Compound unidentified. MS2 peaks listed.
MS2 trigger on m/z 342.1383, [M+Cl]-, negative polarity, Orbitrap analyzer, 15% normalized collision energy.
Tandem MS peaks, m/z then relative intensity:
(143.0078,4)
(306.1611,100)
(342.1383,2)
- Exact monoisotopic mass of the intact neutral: 307.1685
- Give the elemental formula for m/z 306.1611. C19H20N3O-
- What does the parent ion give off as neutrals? ClH (hydrogen chloride) to 306.1611
- Predicted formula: C19H21N3O
- Rings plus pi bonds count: 11
- Structure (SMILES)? CC(C)C(=O)NC(Cc1ccccc1)c1nc2ccccc2[nH]1
